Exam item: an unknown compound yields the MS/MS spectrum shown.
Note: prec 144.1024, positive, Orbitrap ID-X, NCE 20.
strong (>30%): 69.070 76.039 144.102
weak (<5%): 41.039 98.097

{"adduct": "[M+H]+", "precursor_ion": "C7H14NO2+", "formula": "C7H13NO2", "rdbe": "2", "name": "2-(cyclopentylamino)acetic acid", "smiles": "O=C(O)CNC1CCCC1"}
